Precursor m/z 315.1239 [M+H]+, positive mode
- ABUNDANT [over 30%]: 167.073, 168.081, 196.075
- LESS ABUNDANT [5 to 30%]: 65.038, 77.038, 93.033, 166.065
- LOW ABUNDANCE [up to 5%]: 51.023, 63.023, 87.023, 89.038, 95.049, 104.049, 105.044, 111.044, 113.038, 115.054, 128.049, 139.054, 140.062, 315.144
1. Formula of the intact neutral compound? C19H14N4O
2. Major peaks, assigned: 196.075 C13H10NO+; 168.081 C12H10N+; 167.073 C12H9N+
3. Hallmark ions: 77.038 = phenyl
4. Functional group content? benzene ring
5. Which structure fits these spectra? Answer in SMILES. O=C(N(c1ccccc1)c1ccccc1)n1nnc2ccccc21
6. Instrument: Orbitrap ID-X, MSn scans merged into one pseudo-MS2
7. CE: stepped or merged NCE 20/30/40/60
